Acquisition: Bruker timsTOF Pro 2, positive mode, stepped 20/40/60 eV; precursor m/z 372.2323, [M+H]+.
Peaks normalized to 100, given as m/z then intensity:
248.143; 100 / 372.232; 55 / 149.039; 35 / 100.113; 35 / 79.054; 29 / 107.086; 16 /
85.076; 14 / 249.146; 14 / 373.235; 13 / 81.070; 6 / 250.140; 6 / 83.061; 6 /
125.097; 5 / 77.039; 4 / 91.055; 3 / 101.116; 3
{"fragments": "107.086 C8H11+, 100.113 C6H14N+, 79.054 C6H7+", "formula": "C18H33N3O3S", "groups": "amide, sulfonamide, piperazine", "smiles": "C1CCCC1CCC(=O)N1CCN(S(=O)(=O)N2CCCCCC2)CC1"}
